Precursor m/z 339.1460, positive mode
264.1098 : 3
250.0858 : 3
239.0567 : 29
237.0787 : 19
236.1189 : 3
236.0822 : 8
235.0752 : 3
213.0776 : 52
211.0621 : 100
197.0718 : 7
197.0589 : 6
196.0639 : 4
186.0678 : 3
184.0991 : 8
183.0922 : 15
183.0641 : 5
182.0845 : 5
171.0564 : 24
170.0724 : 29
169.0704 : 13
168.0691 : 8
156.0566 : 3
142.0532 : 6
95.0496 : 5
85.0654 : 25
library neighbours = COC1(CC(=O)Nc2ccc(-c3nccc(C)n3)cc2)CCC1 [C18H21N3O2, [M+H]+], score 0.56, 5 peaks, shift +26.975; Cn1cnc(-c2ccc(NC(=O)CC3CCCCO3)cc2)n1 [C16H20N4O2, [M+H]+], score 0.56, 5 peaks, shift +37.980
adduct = [M+H]+
formula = C18H18N4O3
smiles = COCC1(Cc2nc(-c3ccc(Oc4ncccn4)cc3)no2)CC1
instrument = Bruker timsTOF Pro 2
collision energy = 40 eV
